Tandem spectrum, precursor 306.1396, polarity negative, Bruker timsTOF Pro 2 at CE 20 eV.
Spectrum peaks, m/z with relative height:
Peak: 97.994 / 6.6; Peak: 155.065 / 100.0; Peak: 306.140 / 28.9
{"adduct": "[M-H]-", "candidate_formulas": "C14H21N5OS (+0.6 ppm), C11H19F2N5O3 (+4.2 ppm), C10H21N5O6 (-7.5 ppm); 23 CHNOPSFCl formulas within 10 ppm", "formula": "C14H21N5OS", "fragments": "155.065 C7H11N2S-, 97.994 C3H2N2S-", "groups": "urea; pyrazole; thiazole", "smiles": "C(C)(NC(=O)Nc1ncc(C(C)(C)C)s1)c1cnn(C)c1"}
